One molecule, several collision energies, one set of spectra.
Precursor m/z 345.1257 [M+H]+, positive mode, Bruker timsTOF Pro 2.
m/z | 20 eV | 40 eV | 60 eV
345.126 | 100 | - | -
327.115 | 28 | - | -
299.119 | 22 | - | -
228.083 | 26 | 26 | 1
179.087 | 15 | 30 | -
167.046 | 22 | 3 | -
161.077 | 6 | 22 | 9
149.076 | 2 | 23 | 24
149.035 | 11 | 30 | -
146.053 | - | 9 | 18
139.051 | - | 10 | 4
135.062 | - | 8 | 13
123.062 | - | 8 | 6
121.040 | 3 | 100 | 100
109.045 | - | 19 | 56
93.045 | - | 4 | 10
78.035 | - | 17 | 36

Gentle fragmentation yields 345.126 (C18H18FN2O4+) as the main ion, while stronger fragmentation makes 121.040 (C6H5N2O+) the main ion.
fragments: 327.115 C18H16FN2O3+; 299.119 C17H16FN2O2+; 179.087 C11H12FO+; 161.077 C11H10F+; 149.076 C10H10F+; 146.053 C10H7F+; 135.062 C9H8F+; 121.040 C6H5N2O+
formula: C18H17FN2O4
smiles: O=C(NC1(c2cccc(F)c2)CCOCC1)c1ccnc(C(=O)O)c1
